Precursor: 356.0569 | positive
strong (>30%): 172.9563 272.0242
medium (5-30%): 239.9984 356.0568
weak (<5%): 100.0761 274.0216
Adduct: [M+H]+. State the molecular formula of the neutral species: C15H15Cl2N3O3. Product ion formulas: 272.0242 C12H12Cl2NO2+, 239.9984 C11H8Cl2NO+, 172.9563 C7H3Cl2O+. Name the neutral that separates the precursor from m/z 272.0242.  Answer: C3H4N2O. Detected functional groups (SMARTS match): amide; methoxy; benzene ring; pyrrolidine; aryl chloride. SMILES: COC1CC(c2nc(C)no2)N(C(=O)c2cc(Cl)cc(Cl)c2)C1. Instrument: Bruker timsTOF Pro 2. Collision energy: 20 eV. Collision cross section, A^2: 180.0.
